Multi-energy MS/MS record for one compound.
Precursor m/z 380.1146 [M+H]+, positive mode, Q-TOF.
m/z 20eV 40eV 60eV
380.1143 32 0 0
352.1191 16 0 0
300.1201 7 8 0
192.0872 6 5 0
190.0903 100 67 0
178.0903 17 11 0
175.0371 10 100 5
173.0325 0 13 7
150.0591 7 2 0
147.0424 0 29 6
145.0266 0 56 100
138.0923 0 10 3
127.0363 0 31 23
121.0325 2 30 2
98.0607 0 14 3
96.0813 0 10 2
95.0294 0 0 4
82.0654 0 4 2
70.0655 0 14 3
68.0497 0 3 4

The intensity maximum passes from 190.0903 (C8H16NO2S+) at low energy to 145.0266 (C7H4F3+) at high energy.
FRAGMENTS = 352.1191 C15H21F3NO3S+; 190.0903 C8H16NO2S+; 178.0903 C7H16NO2S+; 175.0371 C8H6F3O+; 147.0424 C7H6F3+; 145.0266 C7H4F3+; 121.0325 C4H9O2S+; 98.0607 C5H8NO+
FORMULA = C16H20F3NO4S
SMILES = CC(CS(C)(=O)=O)N(C(=O)COc1ccc(C(F)(F)F)cc1)C1CC1
NAME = N-cyclopropyl-N-(1-methanesulfonylpropan-2-yl)-2-[4-(trifluoromethyl)phenoxy]acetamide
